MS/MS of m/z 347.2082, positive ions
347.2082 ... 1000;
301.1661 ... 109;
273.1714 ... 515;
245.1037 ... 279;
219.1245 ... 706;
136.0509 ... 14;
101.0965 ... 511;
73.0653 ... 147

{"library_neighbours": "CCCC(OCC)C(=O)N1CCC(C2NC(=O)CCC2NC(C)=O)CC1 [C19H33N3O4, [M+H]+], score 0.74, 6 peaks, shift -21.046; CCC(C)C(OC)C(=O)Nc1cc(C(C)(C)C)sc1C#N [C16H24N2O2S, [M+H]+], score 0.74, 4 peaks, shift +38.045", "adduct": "[M+H]+", "candidate_formulas": "C18H26N4O3 (+1.3 ppm), C13H26F4N4O2 (+5.0 ppm), C17H30O7 (+5.1 ppm); 28 CHNOPSFCl formulas within 10 ppm", "formula": "C18H26N4O3", "smiles": "O(CC)C(C(=O)N1CCC(n2c(=O)[nH]c3cccnc32)CC1)C(C)C", "name": "3-[1-(2-ethoxy-3-methylbutanoyl)piperidin-4-yl]-1H,2H,3H-imidazo[4,5-b]pyridin-2-one", "instrument": "Bruker timsTOF Pro 2", "collision_energy": "20 eV", "ccs": "183.9"}
